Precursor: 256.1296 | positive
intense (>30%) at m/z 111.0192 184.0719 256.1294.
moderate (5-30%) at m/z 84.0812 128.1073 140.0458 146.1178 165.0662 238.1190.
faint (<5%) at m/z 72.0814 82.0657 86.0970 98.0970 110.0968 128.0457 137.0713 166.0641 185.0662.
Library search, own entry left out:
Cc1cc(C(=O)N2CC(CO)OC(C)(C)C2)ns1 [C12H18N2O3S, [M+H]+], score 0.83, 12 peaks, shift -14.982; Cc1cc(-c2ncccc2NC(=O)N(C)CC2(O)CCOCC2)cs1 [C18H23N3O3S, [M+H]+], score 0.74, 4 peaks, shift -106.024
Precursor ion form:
[M+H]+
Formulas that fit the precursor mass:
C11H17N3O4 (+1.6 ppm), C12H18FN3S (+7.0 ppm), C11H20ClF2NO (+8.5 ppm); 15 CHNOPSFCl formulas within 10 ppm
Empirical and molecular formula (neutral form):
C11H17N3O4
What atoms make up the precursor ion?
C11H18N3O4+
Can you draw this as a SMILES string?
CC1(C)CN(C(=O)c2cc(=O)[nH][nH]2)CC(CO)O1
Which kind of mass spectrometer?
Bruker timsTOF Pro 2
CE:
20/40/60 eV combined
CCS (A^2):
158.1
